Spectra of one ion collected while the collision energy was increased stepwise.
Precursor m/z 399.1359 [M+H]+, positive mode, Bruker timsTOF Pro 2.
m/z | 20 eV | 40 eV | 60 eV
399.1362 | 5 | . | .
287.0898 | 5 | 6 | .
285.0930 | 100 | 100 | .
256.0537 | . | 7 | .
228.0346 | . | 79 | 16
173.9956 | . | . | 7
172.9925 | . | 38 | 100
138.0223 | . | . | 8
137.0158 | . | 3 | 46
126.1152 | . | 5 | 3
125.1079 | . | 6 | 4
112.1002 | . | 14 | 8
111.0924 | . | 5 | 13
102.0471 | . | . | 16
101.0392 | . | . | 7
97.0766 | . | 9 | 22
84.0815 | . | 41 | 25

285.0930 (C14H19Cl2N2+) rules the low-energy spectrum, and 172.9925 (C8H7Cl2+) rules the high-energy one.
Annotate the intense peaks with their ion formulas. 285.0930 C14H19Cl2N2+, 228.0346 C11H12Cl2N+, 172.9925 C8H7Cl2+, 137.0158 C8H6Cl+, 112.1002 C6H12N2+, 111.0924 C6H11N2+, 102.0471 C8H6+, 97.0766 C5H9N2+
Composition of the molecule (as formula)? C18H24Cl2N4O2
Structure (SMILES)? Clc1ccc(CCN2CCN(C(C)c3nc(COC)no3)CC2)cc1Cl
